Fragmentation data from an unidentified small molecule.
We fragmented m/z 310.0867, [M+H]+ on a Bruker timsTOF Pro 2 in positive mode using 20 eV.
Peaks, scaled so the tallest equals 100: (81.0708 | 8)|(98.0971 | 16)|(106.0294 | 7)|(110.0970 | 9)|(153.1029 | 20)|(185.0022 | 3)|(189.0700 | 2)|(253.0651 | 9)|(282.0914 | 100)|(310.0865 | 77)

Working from [M+H]+: M = 310.0867 - 1.0073 = 309.0794 Da.
10 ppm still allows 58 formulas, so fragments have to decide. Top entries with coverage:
C13H13ClFN5O +0.5 ppm, 93%
C12H13FN5O2P +1.1 ppm, 95%
C13H15N3O4S +3.5 ppm, 95%
C11H17F2N3OS2 +4.2 ppm, 94%
C8H16ClN7O2S +6.3 ppm, 95%
Tie-break: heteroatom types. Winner C13H15N3O4S (+3.5 ppm, RDBE 8); runner-up C12H13FN5O2P needs more element kinds.
Sub-formulas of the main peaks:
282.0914 C12H16N3O3S+, loss of carbon monoxide (CO)
253.0651 C11H13N2O3S+, loss of C2H3NO
153.1029 C8H13N2O+, loss of C5H3NO3S
110.0970 C7H12N+, loss of C6H4N2O4S
106.0294 C6H4NO+, loss of C7H12N2O3S
98.0971 C6H12N+, loss of C7H4N2O4S
81.0708 C6H9+, loss of C7H7N3O4S
Identified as 5-[(3-oxo-decahydroquinoxalin-1-yl)sulfonyl]furan-2-carbonitrile (C13H15N3O4S); SMILES: N#Cc1ccc(S(=O)(=O)N2CC(=O)NC3CCCCC32)o1
